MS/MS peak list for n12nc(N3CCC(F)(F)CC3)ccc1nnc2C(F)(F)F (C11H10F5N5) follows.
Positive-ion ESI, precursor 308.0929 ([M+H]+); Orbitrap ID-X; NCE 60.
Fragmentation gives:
100.055 999
80.049 899
187.043 822
141.026 697
120.062 591
73.044 533
60.024 451
308.093 417
216.049 380
189.038 364
158.077 331
